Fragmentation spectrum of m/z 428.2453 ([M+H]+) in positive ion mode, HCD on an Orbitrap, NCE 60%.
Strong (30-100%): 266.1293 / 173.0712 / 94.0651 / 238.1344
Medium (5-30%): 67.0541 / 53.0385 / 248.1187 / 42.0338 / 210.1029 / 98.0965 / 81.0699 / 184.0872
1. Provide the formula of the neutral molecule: C26H29N5O
2. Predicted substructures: amide; aniline nitrogen; benzene ring; piperidine; piperazine
3. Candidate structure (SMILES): O=C(C1CCCN(c2ccc(-c3ccccc3)nn2)C1)N1CCN(c2ccccc2)CC1
